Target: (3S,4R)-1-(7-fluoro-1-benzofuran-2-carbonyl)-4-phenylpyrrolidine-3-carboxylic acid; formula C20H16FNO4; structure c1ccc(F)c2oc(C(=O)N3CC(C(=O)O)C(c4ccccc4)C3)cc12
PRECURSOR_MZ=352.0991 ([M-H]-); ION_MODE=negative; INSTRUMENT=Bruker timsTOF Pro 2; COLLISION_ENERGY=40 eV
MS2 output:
115.019/7 C8H3O-
117.071/16 C9H9-
135.025/100 C8H4FO-
CCS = 189.6
